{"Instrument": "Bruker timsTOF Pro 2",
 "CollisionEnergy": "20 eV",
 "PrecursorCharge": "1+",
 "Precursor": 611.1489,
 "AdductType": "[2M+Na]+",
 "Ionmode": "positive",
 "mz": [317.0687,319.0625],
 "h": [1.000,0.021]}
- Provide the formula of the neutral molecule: C12H14N4O3S
